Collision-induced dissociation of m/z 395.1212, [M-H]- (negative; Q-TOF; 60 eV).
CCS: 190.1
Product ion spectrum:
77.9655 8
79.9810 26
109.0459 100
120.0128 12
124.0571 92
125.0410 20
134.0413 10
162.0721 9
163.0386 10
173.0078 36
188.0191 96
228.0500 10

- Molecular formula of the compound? C17H21FN4O4S
- Formula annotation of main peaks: 188.0191 C7H7FNO2S-, 173.0078 C7H6FO2S-, 109.0459 C7H6F-
- What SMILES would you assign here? Cc1ccc(F)cc1S(=O)(=O)NC1CCN(c2cc(=O)n(C)c(=O)n2C)C1
